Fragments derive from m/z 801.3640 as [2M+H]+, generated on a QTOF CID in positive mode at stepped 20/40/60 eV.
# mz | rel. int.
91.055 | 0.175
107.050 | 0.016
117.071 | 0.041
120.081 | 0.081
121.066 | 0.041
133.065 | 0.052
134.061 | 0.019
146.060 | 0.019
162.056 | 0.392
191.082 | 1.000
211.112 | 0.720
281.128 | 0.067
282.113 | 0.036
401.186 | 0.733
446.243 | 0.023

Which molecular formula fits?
C25H24N2O3
Which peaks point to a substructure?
91.055 = benzyl/tropylium
Hydrogen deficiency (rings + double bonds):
15
What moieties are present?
amide, lactam, benzene ring
Canonical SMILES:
C1(C(=O)NC(C)c2cccc(OCc3ccccc3)c2)CNC(=O)c2ccccc21
